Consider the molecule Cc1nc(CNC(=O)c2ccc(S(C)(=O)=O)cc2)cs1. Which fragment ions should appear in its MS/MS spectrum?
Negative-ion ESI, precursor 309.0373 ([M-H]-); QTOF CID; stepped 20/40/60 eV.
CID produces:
309.038:100[C13H13N2O3S2-] 230.052:6[C12H10N2OS-] 155.017:38[C7H7O2S-] 153.012:22[C6H5N2OS-] 139.993:20[C6H4O2S-] 78.986:11[CH3O2S-] 76.032:3[C6H4-]
Collision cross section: 177.1
